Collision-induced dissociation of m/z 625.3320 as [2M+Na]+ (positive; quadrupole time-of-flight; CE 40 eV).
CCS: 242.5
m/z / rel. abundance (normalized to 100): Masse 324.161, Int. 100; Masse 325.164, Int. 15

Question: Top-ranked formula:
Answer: C15H27NO3S
Question: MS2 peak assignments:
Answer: 324.161 C15H27NNaO3S+
